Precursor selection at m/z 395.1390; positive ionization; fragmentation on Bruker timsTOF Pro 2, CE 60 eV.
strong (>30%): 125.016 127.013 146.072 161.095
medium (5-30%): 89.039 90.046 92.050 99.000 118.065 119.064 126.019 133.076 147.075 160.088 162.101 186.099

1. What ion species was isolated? [M+H]+
2. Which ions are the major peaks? 146.072 C8H8N3+; 125.016 C7H6Cl+; 89.039 C7H5+
3. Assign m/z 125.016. C7H6Cl+
4. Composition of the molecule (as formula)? C20H19ClN6O
5. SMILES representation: Cc1cc(C(=O)Nc2ccnn2Cc2cccc(Cl)c2)c2c(C)nn(C)c2n1
6. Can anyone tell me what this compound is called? N-{1-[(3-chlorophenyl)methyl]-1H-pyrazol-5-yl}-1,3,6-trimethyl-1H-pyrazolo[3,4-b]pyridine-4-carboxamide
